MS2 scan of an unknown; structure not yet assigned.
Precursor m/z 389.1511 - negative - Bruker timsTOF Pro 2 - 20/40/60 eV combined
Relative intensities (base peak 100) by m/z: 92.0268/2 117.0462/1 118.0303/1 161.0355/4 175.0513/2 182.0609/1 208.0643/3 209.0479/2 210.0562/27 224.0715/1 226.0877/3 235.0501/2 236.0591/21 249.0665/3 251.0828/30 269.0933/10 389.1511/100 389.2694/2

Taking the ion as [M-H]-, the neutral mass is 389.1511 + 1.0073 = 390.1584 Da.
Formula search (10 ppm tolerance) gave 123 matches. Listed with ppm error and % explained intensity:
C16H22N8O2S -0.7 ppm, 100%
C23H22N2O4 +1.1 ppm, 100%
C18H23ClN6O2 +3.3 ppm, 100%
Tied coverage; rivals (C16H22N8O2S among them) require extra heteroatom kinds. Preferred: C23H22N2O4, +1.1 ppm, RDBE 14.
Fragment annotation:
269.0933 C15H13N2O3-, loss of C8H8O
251.0828 C15H11N2O2-, loss of C8H10O2
249.0665 C15H9N2O2-, loss of C8H12O2
236.0591 C14H8N2O2-, loss of C9H13O2
226.0877 C14H12NO2-, loss of C9H9NO2
210.0562 C13H8NO2-, loss of C10H13NO2
161.0355 C8H5N2O2-, loss of C15H16O2
Candidate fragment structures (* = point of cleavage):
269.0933 *NC(=O)c1ccccc1NC(=O)c1ccc(OC)cc1
251.0828 *CNC(=O)c1ccccc1NC(=O)c1ccc(*)cc1
249.0665 *CNC(=O)c1ccccc1NC(=O)c1ccc(*)cc1
236.0591 *NC(=O)c1ccccc1NC(=O)c1ccc(*)cc1
We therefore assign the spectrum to COc1ccc(C(=O)Nc2ccccc2C(=O)NCCc2ccc(O)cc2)cc1, a compound of formula C23H22N2O4.
